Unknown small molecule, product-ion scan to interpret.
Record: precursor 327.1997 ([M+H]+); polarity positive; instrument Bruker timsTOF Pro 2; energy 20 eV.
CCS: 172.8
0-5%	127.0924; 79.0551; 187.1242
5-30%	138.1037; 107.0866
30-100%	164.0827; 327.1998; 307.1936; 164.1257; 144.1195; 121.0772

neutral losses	FH (hydrogen fluoride) to 307.1936
formula	C16H24F2N4O
smiles	O=C(NCCC1CCC(F)(F)CC1)NC1CCc2cn[nH]c2C1
name	1-[2-(4,4-difluorocyclohexyl)ethyl]-3-(4,5,6,7-tetrahydro-1H-indazol-6-yl)urea
